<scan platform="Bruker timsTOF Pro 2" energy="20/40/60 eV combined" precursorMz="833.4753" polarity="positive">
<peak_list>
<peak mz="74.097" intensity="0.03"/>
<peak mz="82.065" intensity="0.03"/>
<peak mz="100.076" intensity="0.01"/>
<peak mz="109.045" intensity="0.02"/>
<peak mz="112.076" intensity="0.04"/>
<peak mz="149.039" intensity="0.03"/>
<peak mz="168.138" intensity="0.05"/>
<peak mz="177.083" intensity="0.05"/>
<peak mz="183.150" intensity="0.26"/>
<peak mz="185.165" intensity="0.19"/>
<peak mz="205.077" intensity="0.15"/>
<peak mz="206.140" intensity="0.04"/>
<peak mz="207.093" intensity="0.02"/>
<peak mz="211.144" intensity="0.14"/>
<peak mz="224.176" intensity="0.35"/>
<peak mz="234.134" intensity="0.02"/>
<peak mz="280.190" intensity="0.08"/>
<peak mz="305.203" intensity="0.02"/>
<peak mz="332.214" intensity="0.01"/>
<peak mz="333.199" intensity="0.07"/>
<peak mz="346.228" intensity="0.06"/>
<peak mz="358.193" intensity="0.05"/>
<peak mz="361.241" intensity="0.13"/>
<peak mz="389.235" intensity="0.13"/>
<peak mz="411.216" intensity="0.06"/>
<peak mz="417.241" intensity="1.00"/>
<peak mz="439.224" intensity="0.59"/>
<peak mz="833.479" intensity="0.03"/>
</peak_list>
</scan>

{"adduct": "[2M+H]+", "formula": "C21H29FN6O2", "diagnostic_ions": "109.045 = fluorobenzyl", "groups": "amide, benzene ring, piperidine, aryl fluoride", "smiles": "C1CC(C(=O)N(C)C(C)C)CCN1C(=O)C(Cc1ccc(F)cc1)n1nnnc1C"}
